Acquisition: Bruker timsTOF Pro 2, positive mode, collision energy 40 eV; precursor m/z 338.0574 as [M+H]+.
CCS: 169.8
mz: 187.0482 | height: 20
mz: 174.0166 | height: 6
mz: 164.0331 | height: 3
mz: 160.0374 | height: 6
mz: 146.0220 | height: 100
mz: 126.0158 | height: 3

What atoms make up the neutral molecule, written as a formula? C15H10F3N3OS. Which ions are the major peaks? 187.0482 C8H6F3N2+; 174.0166 C7H3F3NO+; 146.0220 C6H3F3N+. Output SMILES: c1cccc2sc(N(C)C(=O)c3ccc(C(F)(F)F)cn3)nc12. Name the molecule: N-(1,3-benzothiazol-2-yl)-N-methyl-5-(trifluoromethyl)pyridine-2-carboxamide.
